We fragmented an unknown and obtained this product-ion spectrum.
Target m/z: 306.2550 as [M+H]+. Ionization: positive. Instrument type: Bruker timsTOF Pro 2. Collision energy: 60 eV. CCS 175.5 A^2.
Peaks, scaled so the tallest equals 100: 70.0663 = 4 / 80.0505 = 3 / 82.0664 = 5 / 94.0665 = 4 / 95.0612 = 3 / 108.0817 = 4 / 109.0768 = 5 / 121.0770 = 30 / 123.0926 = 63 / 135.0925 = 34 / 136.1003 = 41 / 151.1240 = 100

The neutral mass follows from [M+H]+ as 306.2550 - 1.0073 = 305.2477 Da.
My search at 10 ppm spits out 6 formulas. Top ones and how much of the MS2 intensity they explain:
C15H32FN3O2 -0.4 ppm, 0%
C16H36NO2P -2.1 ppm, 0%
C18H31N3O +3.3 ppm, 94%
C11H28FN9 +8.4 ppm, 14%
Preferred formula C18H31N3O -- +3.3 ppm, RDBE 5, strongest fragment support.
Top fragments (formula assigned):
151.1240 C9H15N2+, loss of C9H17NO
136.1003 C8H12N2+, loss of C10H20NO
135.0925 C8H11N2+, loss of C10H21NO
123.0926 C7H11N2+, loss of C11H21NO
121.0770 C7H9N2+, loss of C11H23NO
109.0768 C6H9N2+, loss of C12H23NO
94.0665 C6H8N+, loss of C12H24N2O
82.0664 C5H8N+, loss of C13H24N2O
70.0663 C4H8N+, loss of C14H24N2O
Cleavage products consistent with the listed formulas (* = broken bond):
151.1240 *Cc1c(CC)nn(C)c1CC
136.1003 *c1c(CC)nn(C)c1CC
135.0925 *c1c(CC)nn(C)c1CC
94.0665 *CN1CC(C)(C)C1*
Our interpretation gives 4-{[3,3-dimethyl-2-(oxolan-2-yl)azetidin-1-yl]methyl}-3,5-diethyl-1-methyl-1H-pyrazole (C18H31N3O): CCc1nn(C)c(CC)c1CN1CC(C)(C)C1C1CCCO1
